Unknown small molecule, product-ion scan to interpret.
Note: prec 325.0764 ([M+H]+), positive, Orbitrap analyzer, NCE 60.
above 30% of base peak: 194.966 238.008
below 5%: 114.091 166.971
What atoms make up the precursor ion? C15H18ClN2O2S+. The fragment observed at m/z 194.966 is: C9H4ClOS+. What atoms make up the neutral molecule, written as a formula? C15H17ClN2O2S. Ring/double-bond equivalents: 8. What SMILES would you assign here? C(=O)(NCCN1CCOCC1)c1sc2ccccc2c1Cl.
